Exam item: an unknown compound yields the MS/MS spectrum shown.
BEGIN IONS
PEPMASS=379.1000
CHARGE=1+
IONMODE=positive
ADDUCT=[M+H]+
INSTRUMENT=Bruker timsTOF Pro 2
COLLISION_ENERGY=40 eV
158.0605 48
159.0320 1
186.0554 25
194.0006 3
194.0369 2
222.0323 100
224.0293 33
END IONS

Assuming [M+H]+, what neutral mass results? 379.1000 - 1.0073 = 378.0927 Da.
Of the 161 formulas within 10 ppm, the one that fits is C17H19ClN4O2S (+2.6 ppm, RDBE 10).
Breaking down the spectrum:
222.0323 C11H9ClNO2+, loss of C6H11N3S
186.0554 C11H8NO2+, loss of C6H12ClN3S
158.0605 C10H8NO+, loss of C7H12ClN3OS
Substructures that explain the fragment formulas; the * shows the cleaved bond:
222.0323 *C(=O)c1ccc(Cl)c(N2CCCC2=O)c1
186.0554 *C(=O)c1ccc(*)c(N2CCCC2=O)c1
158.0605 *c1ccc(*)c(N2CCCC2=O)c1
Hence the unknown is CCCCc1nnc(NC(=O)c2ccc(Cl)c(N3CCCC3=O)c2)s1, corresponding to C17H19ClN4O2S.
